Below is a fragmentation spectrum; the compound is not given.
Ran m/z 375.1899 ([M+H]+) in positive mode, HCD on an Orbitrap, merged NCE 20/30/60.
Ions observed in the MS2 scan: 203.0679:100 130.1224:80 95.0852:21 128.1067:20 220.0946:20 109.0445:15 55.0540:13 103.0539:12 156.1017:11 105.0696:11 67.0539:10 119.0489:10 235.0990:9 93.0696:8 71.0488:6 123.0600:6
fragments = 220.0946 C10H13F3NO+; 203.0679 C10H10F3O+; 156.1017 C8H14NO2+; 130.1224 C7H16NO+; 128.1067 C7H14NO+; 103.0539 C8H7+; 95.0852 C7H11+; 55.0540 C4H7+
formula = C18H25F3N2O3
groups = urea; benzene ring; trifluoromethyl
smiles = CC(CC1CCOC1)NC(=O)NCc1ccc(COCC(F)(F)F)cc1
